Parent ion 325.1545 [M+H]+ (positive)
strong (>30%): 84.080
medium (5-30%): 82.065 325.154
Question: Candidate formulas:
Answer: C15H24F3O2P (+1.9 ppm), C14H21ClN6O (+2.1 ppm), C9H21FN8O2S (-6.2 ppm); 43 CHNOPSFCl formulas within 10 ppm
Question: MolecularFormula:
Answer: C14H21ClN6O
Question: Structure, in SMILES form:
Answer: N1(C)CCCC1C(=O)N1CCN(c2ncnc(N)c2Cl)CC1
Question: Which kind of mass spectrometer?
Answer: Bruker timsTOF Pro 2
Question: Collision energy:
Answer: stepped 20/40/60 eV
Question: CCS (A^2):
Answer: 175.7
